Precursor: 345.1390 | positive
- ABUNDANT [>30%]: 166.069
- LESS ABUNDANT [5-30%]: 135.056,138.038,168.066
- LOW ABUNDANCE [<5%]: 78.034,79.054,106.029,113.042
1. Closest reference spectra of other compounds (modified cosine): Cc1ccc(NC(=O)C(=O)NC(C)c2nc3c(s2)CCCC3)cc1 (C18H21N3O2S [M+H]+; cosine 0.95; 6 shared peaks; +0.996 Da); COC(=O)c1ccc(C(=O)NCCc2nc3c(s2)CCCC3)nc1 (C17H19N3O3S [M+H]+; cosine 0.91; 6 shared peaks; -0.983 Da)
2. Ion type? [M+H]+
3. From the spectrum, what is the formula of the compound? C17H20N4O2S
4. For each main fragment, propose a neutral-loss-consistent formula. 166.069 C9H12NS+, 138.038 C7H8NS+, 135.056 C7H7N2O+, 106.029 C6H4NO+
5. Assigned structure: CC(NC(=O)CNC(=O)c1ccccn1)c1nc2c(s1)CCCC2
6. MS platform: Bruker timsTOF Pro 2
7. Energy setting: 40 eV
8. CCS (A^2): 179.7
